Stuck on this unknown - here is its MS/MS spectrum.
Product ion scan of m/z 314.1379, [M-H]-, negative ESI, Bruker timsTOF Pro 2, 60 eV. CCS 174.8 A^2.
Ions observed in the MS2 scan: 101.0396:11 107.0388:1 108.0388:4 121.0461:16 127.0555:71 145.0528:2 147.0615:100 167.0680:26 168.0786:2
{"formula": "C16H20F3NO2", "smiles": "CC(C)(CNC(=O)C1CCOC1)c1ccc(C(F)(F)F)cc1"}
